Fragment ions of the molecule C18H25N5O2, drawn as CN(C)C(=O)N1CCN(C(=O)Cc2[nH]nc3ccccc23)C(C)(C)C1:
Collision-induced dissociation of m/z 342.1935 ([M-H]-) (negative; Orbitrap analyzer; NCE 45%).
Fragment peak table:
41.9980/0.10 = CNO-, 101.0391/0.13, 131.0608/0.23 = C8H7N2-, 139.0869/0.04 = C7H11N2O-, 147.0557/0.32 = C8H7N2O-, 157.0400/1.00 = C9H5N2O-, 157.0761/0.02, 175.0502/0.02
